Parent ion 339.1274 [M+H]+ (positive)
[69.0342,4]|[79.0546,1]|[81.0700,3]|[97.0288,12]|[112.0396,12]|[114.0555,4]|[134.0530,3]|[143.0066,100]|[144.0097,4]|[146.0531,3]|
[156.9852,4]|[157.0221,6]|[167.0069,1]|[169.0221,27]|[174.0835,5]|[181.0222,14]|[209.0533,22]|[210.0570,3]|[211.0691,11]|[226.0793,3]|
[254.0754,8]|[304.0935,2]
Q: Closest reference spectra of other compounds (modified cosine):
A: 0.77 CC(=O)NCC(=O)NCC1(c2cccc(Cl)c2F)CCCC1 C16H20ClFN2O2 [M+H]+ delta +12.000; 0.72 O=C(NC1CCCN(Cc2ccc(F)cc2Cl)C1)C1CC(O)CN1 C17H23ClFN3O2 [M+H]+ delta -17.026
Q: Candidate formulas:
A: C17H20ClFN2O2 (+1.2 ppm), C17H23ClN2OS (-5.4 ppm), C10H16F6N4O2 (+7.0 ppm), C20H16F2N2O (-8.7 ppm); 68 CHNOPSFCl formulas within 10 ppm
Q: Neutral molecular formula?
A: C17H20ClFN2O2
Q: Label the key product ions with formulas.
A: 209.0533 C12H11ClF+, 181.0222 C10H7ClF+, 169.0221 C9H7ClF+, 143.0066 C7H5ClF+, 97.0288 C5H5O2+
Q: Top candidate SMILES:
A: NC(=O)C1(C(=O)NCC2(c3cccc(Cl)c3F)CCCC2)CC1
Q: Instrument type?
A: Bruker timsTOF Pro 2
Q: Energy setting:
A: 40 eV
Q: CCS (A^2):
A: 175.3
